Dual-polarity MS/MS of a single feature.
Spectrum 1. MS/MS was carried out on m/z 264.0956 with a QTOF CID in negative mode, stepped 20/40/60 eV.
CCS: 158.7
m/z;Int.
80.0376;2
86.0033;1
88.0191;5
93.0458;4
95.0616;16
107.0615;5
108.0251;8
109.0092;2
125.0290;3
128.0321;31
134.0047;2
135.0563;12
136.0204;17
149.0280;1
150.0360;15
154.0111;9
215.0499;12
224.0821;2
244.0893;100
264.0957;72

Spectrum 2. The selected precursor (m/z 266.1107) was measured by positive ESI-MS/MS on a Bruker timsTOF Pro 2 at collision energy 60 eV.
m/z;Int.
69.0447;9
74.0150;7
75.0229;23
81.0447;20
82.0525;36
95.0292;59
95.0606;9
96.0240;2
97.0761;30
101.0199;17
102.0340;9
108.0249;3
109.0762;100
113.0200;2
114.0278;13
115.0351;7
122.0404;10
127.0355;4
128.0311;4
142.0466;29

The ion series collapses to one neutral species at 265.1029 from 264.0956 as [M-H]-, 265.1034 from 266.1107 as [M+H]+.
- Give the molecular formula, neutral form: C13H13F2N3O
- Which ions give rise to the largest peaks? from the [M-H]- precursor, 244.0893 C13H11FN3O-; 150.0360 C8H5FNO-; 136.0204 C7H3FNO-; 128.0321 C6H4F2N-; 95.0616 C5H7N2-
- Connectivity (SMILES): n1(CC(=O)Nc2cc(F)ccc2F)ccnc1CC
